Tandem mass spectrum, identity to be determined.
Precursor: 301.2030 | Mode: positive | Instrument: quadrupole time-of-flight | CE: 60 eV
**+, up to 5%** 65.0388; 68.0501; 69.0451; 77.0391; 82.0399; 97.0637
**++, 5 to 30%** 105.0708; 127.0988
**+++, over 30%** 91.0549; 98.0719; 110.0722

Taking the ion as [M+H]+, the neutral mass is 301.2030 - 1.0073 = 300.1957 Da.
Taking C17H24N4O from the 11 candidates at 10 ppm (+2.4 ppm error, RDBE 8).
Breaking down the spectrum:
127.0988 C5H11N4+, loss of C12H14O
110.0722 C5H8N3+, loss of C12H17NO
105.0708 C8H9+, loss of C9H16N4O
98.0719 C4H8N3+, loss of C13H17NO
91.0549 C7H7+, loss of C10H18N4O; benzyl/tropylium
Substructure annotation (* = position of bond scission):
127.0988 *NCCc1nncn1C
110.0722 *CCc1nncn1C
105.0708 *CC(*)c1ccccc1
98.0719 *Cc1nncn1C
ID: CC(C)C(CC(=O)NCCc1nncn1C)c1ccccc1  FORMULA: C17H24N4O
